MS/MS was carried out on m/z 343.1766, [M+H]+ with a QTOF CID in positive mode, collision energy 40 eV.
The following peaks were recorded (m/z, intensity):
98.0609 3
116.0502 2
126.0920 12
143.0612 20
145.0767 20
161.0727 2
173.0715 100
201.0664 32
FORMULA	C18H22N4O3
SMILES	N#Cc1c2c(cn(CC(=O)NCCCN3CCCC3=O)c1=O)CCC2
